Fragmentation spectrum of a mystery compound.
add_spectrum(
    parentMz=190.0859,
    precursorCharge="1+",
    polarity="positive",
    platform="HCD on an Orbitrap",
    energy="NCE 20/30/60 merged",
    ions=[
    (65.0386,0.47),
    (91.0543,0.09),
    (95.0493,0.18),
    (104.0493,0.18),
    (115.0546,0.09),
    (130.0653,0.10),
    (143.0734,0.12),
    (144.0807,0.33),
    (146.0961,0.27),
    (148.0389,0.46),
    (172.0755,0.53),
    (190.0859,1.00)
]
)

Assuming [M+H]+, subtracting the adduct gives 190.0859 - 1.0073 = 189.0786 Da for the neutral.
2 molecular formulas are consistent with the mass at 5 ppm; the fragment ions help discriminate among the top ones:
C11H11NO2 -1.9 ppm, 100%
C6H12ClN5 +2.6 ppm, 33%
C6H12ClN5 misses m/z 172.0755; C11H11NO2 gets it as C11H10NO+.
Top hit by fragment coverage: C11H11NO2 [-1.9 ppm, RDBE 7]
Going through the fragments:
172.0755 C11H10NO+, loss of water (H2O)
148.0389 C8H6NO2+, loss of C3H6
146.0961 C10H12N+, loss of carbon dioxide (CO2)
144.0807 C10H10N+, loss of formic acid (or H2O + CO) (CH2O2)
95.0493 C6H7O+, loss of C5H5NO
The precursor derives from 4-(2,5-dihydro-1H-pyrrol-1-yl)benzoic acid (C11H11NO2), SMILES O=C(O)c1ccc(N2CC=CC2)cc1.
